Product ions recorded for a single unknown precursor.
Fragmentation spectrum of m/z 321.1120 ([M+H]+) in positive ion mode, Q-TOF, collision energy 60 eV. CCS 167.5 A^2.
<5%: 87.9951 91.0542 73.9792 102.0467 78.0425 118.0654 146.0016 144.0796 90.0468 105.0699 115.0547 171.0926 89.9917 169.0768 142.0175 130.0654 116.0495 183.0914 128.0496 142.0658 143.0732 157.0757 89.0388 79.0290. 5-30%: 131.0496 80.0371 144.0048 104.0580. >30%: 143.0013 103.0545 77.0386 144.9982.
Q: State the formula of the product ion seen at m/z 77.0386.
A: C6H5+
Q: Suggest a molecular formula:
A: C15H17ClN4O2
Q: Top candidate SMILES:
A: CNC(=O)c1cccc(CCNC(=O)c2nn(C)cc2Cl)c1
